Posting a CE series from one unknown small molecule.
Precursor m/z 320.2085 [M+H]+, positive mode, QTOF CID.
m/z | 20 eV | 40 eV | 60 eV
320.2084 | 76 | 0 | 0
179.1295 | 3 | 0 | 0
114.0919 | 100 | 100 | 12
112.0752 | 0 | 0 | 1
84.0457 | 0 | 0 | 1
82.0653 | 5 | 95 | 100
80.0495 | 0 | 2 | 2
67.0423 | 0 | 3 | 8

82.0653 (C5H8N+) becomes the base peak at high energy, while 114.0919 (C6H12NO+) holds that role at low energy.
{"formula": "C16H25N5O2", "smiles": "COC1CC(C(=O)N2CCC(Nc3cccnn3)CC2)N(C)C1", "name": "N-{1-[(2S,4S)-4-methoxy-1-methylpyrrolidine-2-carbonyl]piperidin-4-yl}pyridazin-3-amine"}
